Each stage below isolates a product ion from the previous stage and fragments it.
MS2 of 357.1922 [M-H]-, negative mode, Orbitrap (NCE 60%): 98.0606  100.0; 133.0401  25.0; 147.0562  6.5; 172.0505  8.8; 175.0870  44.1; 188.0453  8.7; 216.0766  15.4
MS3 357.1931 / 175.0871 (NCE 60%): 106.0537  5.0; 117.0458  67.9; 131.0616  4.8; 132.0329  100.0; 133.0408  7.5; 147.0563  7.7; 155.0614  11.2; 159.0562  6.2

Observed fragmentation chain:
C19H25N4O3-, minus C9H14N2O2 gives C10H11N2O-
Question: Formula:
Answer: C19H26N4O3
Question: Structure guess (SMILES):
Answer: CC(CNC(=O)c1ccc2c(c1)NC(=O)CCN2C)N1CCCCC1=O
